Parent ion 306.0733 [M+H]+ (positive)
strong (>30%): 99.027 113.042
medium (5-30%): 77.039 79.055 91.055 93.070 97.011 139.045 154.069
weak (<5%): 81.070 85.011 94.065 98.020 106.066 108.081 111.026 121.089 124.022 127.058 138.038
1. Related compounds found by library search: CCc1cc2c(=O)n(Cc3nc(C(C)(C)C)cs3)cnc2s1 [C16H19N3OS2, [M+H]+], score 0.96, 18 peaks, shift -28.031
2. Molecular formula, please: C14H15N3OS2
3. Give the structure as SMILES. CC(C)(C)c1csc(Cn2cnc3sccc3c2=O)n1
4. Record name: 3-[(4-tert-butyl-1,3-thiazol-2-yl)methyl]-3H,4H-thieno[2,3-d]pyrimidin-4-one
5. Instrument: Bruker timsTOF Pro 2
6. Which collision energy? 60 eV
7. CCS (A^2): 168.0
